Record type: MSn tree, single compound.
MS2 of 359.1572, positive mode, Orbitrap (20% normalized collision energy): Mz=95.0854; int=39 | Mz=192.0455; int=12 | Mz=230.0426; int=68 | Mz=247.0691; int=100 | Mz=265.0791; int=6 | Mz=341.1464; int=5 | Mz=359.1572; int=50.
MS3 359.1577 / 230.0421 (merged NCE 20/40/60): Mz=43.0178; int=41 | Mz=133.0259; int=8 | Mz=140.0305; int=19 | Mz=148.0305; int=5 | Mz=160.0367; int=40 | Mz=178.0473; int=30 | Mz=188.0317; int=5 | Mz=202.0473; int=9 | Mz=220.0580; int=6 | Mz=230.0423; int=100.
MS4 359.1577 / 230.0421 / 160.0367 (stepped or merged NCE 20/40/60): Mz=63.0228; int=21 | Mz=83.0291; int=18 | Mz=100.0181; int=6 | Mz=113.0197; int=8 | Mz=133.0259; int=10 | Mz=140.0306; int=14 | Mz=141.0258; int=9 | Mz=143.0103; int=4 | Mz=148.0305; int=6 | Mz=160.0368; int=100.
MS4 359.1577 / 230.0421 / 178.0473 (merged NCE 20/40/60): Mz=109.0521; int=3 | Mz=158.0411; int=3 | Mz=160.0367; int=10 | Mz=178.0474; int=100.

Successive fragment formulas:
C17H22F3N2O3+, minus C7H15NO gives C10H7F3NO2+, minus C3H2O2 gives C7H5F3N+
Which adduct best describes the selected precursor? [M+H]+. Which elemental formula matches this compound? C17H21F3N2O3. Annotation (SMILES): CC(=O)Nc1cc(C(=O)NC2CCC(CO)CC2)cc(C(F)(F)F)c1.
